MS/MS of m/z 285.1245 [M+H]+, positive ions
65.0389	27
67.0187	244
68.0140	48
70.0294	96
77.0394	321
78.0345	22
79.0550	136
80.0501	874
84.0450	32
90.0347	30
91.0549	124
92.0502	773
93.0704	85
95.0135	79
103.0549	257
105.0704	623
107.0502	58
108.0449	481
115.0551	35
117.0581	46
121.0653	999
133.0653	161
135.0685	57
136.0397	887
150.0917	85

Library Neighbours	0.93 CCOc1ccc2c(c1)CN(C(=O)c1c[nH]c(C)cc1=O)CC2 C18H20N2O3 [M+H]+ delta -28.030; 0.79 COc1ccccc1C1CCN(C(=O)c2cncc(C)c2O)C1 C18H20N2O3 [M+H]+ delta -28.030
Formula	C16H16N2O3
Fragments	136.0397 C7H6NO2+, 121.0653 C8H9O+, 108.0449 C6H6NO+, 105.0704 C8H9+, 103.0549 C8H7+, 92.0502 C6H6N+, 80.0501 C5H6N+, 77.0394 C6H5+
Smiles	Cc1cc(=O)c(C(=O)N2CCc3ccc(O)cc3C2)c[nH]1
Instrument	Bruker timsTOF Pro 2
Collision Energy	60 eV
Ccs	169.7
